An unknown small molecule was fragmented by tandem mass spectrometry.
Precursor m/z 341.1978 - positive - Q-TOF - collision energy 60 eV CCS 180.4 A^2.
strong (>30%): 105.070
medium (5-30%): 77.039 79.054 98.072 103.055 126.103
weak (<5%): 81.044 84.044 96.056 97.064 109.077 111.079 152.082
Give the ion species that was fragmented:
[M+H]+
What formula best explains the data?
C19H24N4O2
Which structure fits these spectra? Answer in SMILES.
C1(=O)CCC(C(=O)Nc2cc(CC)nn2C)N1Cc1ccc(C)cc1
